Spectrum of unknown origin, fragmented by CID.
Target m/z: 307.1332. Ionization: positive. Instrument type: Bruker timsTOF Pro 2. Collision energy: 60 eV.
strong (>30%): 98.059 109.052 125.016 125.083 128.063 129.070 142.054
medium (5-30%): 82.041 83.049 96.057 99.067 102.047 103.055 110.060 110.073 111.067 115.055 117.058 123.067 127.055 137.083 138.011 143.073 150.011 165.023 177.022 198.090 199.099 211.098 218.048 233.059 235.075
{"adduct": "[M+H]+", "formula": "C15H19ClN4O", "groups": "benzene ring; morpholine; aryl chloride", "smiles": "CCn1c(C)nnc1N1CCOC(c2cccc(Cl)c2)C1"}
